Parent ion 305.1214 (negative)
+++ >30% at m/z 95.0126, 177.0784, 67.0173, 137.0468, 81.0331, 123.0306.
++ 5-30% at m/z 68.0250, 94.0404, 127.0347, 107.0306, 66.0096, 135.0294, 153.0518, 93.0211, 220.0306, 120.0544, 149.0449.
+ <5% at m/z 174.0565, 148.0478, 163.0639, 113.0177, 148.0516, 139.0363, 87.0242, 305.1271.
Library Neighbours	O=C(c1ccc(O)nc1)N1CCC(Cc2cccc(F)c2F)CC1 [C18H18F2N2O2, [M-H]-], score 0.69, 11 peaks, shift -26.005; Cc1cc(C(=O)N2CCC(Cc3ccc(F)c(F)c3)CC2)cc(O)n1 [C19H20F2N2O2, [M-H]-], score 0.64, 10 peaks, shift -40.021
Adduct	[M-H]-
Candidate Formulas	C11H21F3O6 (-1.1 ppm), C15H16F2N4O (-1.8 ppm), C10H22N6OS2 (-3.2 ppm); 36 CHNOPSFCl formulas within 10 ppm
Formula	C15H16F2N4O
Groups	amide, benzene ring, piperidine, aryl fluoride
Smiles	O=C(c1nc[nH]n1)N1CCC(Cc2ccc(F)c(F)c2)CC1
Instrument	Bruker timsTOF Pro 2
Collision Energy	60 eV
Ccs	178.1
